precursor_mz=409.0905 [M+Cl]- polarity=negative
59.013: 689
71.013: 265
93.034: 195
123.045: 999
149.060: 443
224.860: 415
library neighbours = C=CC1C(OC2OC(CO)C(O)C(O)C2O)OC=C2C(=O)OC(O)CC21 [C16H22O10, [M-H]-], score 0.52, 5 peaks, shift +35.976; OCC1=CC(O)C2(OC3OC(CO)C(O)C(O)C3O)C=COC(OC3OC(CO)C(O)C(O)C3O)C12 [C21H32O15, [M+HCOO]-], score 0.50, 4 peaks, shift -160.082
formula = C16H22O10
fragments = 149.060 C9H9O2-, 123.045 C7H7O2-, 93.034 C6H5O-, 71.013 C3H3O2-, 59.013 C2H3O2-
rdbe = 6
instrument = Orbitrap ID-X
collision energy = 60% (normalized)
